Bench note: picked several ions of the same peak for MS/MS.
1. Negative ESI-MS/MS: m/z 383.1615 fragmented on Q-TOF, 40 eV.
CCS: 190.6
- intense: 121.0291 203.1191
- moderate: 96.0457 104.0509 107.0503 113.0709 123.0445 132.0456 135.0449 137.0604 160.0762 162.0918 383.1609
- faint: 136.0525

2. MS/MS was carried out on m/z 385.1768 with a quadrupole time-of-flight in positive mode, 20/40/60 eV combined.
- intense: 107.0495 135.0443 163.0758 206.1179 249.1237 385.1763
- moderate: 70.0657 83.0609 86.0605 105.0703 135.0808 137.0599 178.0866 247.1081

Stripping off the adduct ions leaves 384.1688 from 383.1615 as [M-H]-, 384.1695 from 385.1768 as [M+H]+.
Q: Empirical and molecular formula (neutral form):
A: C21H24N2O5
Q: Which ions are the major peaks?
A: from the [M-H]- precursor, 203.1191 C12H15N2O-; 121.0291 C7H5O2-; 113.0709 C5H9N2O-; 104.0509 C7H6N-; 96.0457 C5H6NO-
Q: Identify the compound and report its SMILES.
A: COc1ccc2c(c1)OCCN(C(C)C(=O)NCc1ccc(C(=O)O)cc1)C2
